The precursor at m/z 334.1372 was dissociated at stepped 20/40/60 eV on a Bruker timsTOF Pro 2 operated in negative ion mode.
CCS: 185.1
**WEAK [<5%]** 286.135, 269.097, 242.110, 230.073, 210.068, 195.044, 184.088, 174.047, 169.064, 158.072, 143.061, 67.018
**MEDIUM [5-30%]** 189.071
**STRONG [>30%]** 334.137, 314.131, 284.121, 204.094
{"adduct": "[M-H]-", "neutral_mass": "335.1445", "formula": "C17H19F2N3O2", "precursor_ion": "C17H18F2N3O2-", "neutral_losses": "FH (hydrogen fluoride) to 314.131", "smiles": "Cc1cc(C)n(-c2ccc(NC(=O)C3(F)CCOCC3)cc2F)n1"}
